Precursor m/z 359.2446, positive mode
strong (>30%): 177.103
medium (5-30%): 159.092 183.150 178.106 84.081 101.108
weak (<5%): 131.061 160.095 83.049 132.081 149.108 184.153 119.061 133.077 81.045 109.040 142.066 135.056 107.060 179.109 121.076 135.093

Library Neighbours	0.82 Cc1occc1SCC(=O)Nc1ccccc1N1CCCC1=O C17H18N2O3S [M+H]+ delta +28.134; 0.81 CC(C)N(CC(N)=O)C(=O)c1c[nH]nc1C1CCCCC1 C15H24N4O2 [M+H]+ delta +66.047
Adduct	[M+H]+
Formula	C20H30N4O2
Fragments	183.150 C10H19N2O+; 177.103 C10H13N2O+; 159.092 C10H11N2+; 101.108 C5H13N2+; 84.081 C5H10N+
Diagnostic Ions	84.081 = tetrahydropyridinium (piperidine type)
Rdbe	8
Groups	amide, piperidine, pyrazole
Smiles	CC1CC1C(=O)NC1CCN(C(=O)c2c[nH]nc2C2CCCCC2)CC1
Instrument	Bruker timsTOF Pro 2
Collision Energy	40 eV
Ccs	192.7
